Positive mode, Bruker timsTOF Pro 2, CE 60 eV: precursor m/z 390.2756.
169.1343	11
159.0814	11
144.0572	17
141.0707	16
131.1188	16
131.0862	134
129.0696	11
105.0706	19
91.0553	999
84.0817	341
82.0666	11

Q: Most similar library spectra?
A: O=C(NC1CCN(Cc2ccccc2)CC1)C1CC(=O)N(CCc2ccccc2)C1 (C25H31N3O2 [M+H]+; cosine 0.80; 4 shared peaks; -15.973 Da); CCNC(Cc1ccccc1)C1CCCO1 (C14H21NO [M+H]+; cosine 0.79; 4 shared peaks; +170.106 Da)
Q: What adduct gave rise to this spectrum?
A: [M+H]+
Q: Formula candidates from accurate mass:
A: C15H35N9OS (-0.5 ppm), C22H35N3O3 (+1.2 ppm), C18H39N5S2 (+9.3 ppm); 22 CHNOPSFCl formulas within 10 ppm
Q: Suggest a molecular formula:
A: C22H35N3O3
Q: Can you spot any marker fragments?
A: 91.0553 = benzyl/tropylium; 84.0817 = tetrahydropyridinium (piperidine type)
Q: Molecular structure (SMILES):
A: CC(C)NC(=O)CN(C)C1CCN(C(=O)C(C)(O)CCc2ccccc2)CC1
